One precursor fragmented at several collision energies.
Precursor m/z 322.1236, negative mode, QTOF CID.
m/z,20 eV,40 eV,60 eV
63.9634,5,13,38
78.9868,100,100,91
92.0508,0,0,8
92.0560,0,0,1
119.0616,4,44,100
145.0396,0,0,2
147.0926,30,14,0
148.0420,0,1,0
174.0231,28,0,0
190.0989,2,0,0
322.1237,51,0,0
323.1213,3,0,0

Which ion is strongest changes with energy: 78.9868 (CH3O2S-) at the low end, 119.0616 (C7H7N2-) at the high end.
Q: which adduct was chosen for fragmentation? [M-H]-
Which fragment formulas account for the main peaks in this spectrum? 174.0231 C6H8NO3S-; 147.0926 C9H11N2-; 119.0616 C7H7N2-; 78.9868 CH3O2S-; 63.9634 O2S-
Top-ranked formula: C15H21N3O3S
Identify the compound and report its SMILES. CS(=O)(=O)C1CCN(C(=O)Nc2ccc(C3CCC3)cn2)C1
